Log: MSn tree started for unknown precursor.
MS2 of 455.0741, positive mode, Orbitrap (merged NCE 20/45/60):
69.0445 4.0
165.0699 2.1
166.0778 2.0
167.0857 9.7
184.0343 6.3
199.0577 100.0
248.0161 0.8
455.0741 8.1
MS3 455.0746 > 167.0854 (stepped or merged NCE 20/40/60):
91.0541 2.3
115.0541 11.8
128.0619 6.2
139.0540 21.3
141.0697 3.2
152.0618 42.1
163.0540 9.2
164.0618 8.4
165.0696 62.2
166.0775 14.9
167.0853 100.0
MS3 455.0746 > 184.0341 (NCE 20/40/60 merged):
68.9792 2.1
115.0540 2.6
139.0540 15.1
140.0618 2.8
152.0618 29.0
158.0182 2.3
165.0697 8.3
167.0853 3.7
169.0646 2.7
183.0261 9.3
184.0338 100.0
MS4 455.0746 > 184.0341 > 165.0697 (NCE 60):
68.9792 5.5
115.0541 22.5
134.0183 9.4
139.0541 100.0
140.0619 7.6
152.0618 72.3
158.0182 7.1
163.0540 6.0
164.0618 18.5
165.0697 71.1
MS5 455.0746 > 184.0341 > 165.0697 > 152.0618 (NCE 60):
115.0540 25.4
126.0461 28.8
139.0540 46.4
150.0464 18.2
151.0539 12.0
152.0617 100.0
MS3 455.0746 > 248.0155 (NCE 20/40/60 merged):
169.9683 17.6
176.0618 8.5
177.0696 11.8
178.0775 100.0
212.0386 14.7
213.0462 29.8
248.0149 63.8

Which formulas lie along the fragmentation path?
C24H21Cl2N2OS+ -(C12H13Cl2N2O)-> C12H8S+
Q: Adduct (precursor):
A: [M+H]+
Q: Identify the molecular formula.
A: C24H20Cl2N2OS
Q: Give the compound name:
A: Fenticonazole
Q: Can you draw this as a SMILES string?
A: Clc1ccc(C(Cn2ccnc2)OCc2ccc(Sc3ccccc3)cc2)c(Cl)c1
